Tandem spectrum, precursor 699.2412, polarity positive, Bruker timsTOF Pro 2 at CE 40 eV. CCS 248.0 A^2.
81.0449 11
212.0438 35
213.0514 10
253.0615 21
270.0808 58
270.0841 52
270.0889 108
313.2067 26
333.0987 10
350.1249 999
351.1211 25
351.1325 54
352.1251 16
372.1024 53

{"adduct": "[2M+H]+", "formula": "C18H15N5O3", "groups": "amide; pyridine; furan; imidazole", "smiles": "O=C(NCc1ncc[nH]1)c1cc(-c2ccco2)nc2onc(C3CC3)c12"}
